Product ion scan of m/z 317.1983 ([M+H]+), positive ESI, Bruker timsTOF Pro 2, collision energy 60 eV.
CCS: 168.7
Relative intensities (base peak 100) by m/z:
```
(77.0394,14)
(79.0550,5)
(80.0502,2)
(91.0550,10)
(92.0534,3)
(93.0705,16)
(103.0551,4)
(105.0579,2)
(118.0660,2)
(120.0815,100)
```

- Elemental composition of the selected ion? C17H25N4O2+
- Which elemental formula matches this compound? C17H24N4O2
- Substructures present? lactam, urea, pyridine
- Top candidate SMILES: Cc1ccc(CNC(=O)NCC2CC(=O)N(C3CC3)C2)nc1C
